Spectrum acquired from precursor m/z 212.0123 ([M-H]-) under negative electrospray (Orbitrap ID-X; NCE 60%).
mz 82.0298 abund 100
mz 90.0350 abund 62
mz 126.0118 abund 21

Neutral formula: C9H8ClNO3
Mass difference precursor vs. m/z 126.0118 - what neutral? C3H2O3
Compound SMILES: CC(=O)Nc1ccc(C(=O)O)c(Cl)c1
